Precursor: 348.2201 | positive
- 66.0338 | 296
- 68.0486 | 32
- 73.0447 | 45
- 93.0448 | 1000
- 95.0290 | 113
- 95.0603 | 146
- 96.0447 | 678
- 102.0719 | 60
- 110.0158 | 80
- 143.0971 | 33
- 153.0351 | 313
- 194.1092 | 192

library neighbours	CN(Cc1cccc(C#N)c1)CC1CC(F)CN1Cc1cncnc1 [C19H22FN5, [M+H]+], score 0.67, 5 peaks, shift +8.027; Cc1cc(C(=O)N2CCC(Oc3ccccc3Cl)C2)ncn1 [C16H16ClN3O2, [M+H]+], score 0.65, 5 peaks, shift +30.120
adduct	[M+H]+
candidate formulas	C18H26FN5O (+2.0 ppm), C18H34FNS2 (+3.3 ppm), C18H31F2NOS (+9.7 ppm); 19 CHNOPSFCl formulas within 10 ppm
formula	C18H26FN5O
rdbe	8
smiles	CCc1noc(C)c1CN(C)CC1CC(F)CN1Cc1cncnc1
instrument	Bruker timsTOF Pro 2
collision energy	60 eV
ccs	176.8
